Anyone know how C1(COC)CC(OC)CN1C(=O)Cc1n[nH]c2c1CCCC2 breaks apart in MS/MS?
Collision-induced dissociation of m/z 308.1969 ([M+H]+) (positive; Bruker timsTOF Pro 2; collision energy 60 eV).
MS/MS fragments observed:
67.0544:3 77.0389:3 79.0544:2 80.0495:10 81.0698:8 82.0653:14 91.0545:7 93.0335:2 93.0576:2 94.0654:2 107.0606:42 108.0808:6 114.0912:8 121.0286:7 135.0919:100 163.0864:3
CCS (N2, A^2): 175.8
